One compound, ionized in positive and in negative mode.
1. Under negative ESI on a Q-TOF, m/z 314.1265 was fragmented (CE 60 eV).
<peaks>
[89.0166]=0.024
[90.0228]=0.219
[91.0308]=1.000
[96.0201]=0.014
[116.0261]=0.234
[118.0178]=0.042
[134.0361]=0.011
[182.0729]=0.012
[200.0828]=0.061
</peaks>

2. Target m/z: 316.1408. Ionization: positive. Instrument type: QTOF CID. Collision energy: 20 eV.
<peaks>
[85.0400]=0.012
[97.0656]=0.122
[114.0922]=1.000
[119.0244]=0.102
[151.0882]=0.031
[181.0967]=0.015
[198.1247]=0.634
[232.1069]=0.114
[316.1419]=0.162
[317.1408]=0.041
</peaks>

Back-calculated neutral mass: 315.1338 from 314.1265 as [M-H]-; 315.1335 from 316.1408 as [M+H]+.
Provide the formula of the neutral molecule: C15H17N5O3
Main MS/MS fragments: from the [M+H]+ precursor, 232.1069 C12H14N3O2+; 198.1247 C9H16N3O2+; 119.0244 C6H3N2O+; 114.0922 C6H12NO+; 97.0656 C6H9O+
SMILES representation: Cc1noc(C(NC(=O)c2cc(C#N)c[nH]2)C2CCOCC2)n1
